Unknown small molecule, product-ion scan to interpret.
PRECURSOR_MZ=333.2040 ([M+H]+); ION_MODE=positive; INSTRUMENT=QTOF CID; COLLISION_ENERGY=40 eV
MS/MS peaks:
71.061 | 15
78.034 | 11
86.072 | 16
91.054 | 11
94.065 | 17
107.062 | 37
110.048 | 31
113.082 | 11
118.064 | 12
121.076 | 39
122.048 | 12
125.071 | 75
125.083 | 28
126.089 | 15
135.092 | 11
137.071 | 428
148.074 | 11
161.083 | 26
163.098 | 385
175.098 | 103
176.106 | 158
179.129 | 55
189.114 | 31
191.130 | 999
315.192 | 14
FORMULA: C16H24N6O2
SMILES: COc1cccnc1NCC1CC(c2nnc(N(C)C)[nH]2)CC1O
